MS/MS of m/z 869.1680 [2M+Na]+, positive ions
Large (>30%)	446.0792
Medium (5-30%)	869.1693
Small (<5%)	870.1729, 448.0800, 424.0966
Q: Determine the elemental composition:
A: C21H17N3O5S
Q: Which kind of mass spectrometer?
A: Bruker timsTOF Pro 2
Q: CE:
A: 20 eV
Q: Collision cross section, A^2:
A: 278.2
